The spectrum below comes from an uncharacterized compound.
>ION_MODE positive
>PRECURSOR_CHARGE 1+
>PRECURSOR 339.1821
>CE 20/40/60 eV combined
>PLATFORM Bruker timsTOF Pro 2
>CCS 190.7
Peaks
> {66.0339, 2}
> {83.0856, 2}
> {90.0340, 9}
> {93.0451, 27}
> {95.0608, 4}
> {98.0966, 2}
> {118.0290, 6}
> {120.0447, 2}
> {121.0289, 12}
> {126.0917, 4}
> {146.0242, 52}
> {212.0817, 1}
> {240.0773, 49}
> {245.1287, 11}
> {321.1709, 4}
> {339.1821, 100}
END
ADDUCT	[M+H]+
FORMULA	C19H22N4O2
SMILES	Cc1nccc(C(=O)Nc2ccc(C(=O)N3CCCCCC3)cc2)n1
